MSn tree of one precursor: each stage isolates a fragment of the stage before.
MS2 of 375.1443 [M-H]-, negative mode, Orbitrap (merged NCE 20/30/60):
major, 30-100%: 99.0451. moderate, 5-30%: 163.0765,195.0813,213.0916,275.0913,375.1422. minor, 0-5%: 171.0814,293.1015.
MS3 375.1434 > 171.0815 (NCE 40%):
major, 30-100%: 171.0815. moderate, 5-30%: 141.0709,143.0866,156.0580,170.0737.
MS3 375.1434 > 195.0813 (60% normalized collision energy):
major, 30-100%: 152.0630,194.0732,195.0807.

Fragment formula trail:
C20H23O7- -(C8H12O6)-> C12H11O-
C20H23O7- -(C6H12O6)-> C14H11O-
Based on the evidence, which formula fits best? C20H24O7. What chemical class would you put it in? Fatty Acyls / Fatty acid esters. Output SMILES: C=C1C(=O)CC2OC2(C)CC2OC(=O)C(=C)C2C(O)C1OC(=O)C(C)=CC.
